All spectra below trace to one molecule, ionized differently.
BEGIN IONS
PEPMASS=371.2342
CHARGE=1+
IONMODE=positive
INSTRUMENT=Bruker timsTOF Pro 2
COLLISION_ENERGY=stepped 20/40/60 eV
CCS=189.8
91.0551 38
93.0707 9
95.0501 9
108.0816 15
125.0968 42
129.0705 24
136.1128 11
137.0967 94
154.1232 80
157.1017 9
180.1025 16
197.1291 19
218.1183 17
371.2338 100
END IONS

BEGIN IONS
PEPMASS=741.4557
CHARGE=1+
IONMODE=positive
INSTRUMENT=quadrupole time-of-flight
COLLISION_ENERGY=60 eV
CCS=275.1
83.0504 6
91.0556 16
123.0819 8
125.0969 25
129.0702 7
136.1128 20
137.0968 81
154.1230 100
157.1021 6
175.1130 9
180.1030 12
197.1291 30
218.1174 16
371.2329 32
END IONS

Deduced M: 370.2269 from 371.2342 as [M+H]+; 370.2242 from 741.4557 as [2M+H]+.
Predicted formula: C22H30N2O3
Interpreted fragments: from the [2M+H]+ precursor, 371.2329 C22H31N2O3+; 197.1291 C10H17N2O2+; 154.1230 C9H16NO+; 137.0968 C9H13O+; 125.0969 C8H13O+
Tentative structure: O=C(NCC1(c2ccccc2)CCOCC1)N1CC2(CCCO2)C1C1CC1
